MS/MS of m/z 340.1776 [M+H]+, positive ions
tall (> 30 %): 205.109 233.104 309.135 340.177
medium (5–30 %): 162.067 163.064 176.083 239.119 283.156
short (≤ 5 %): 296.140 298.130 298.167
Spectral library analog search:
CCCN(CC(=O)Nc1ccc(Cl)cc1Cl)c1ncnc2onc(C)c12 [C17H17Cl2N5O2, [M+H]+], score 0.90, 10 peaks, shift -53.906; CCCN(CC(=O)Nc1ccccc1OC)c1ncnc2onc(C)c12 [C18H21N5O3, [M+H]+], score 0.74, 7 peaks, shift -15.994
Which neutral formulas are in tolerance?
C15H30FNO2S2 (+0.4 ppm), C15H22FN5O3 (-1.0 ppm), C18H21N5O2 (+2.4 ppm), C13H22ClN9 (+4.9 ppm), C15H22F5N3 (-9.0 ppm); 33 CHNOPSFCl formulas within 10 ppm
Empirical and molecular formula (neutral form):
C18H21N5O2
Formula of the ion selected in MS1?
C18H22N5O2+
Precursor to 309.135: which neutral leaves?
CH5N
Functional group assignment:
amide; benzene ring; pyrimidine
Write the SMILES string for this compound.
CCCN(CC(=O)Nc1ccccc1C)c1ncnc2onc(C)c12
Which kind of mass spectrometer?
Bruker timsTOF Pro 2
Which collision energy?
20 eV
CCS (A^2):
183.1
